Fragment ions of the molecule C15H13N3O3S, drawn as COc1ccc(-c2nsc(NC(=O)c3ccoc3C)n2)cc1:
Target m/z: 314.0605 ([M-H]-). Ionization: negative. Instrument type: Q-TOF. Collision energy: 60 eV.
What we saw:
strong (>30%): 107.0249 121.0414 149.0357
medium (5-30%): 81.0347 106.0299 107.0144 118.0307 122.0250
weak (<5%): 78.0339
Ion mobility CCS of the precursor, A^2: 176.6
